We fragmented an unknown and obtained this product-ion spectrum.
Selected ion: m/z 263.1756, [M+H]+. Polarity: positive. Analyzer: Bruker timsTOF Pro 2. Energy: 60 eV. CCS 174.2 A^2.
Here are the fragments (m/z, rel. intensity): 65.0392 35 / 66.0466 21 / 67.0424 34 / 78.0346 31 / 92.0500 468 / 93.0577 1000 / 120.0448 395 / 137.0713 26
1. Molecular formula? C15H22N2O2
2. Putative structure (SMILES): CC1(C)CC(NC(=O)Cc2cccnc2)C(C)(C)O1
3. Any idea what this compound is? 2-(pyridin-3-yl)-N-(2,2,5,5-tetramethyloxolan-3-yl)acetamide
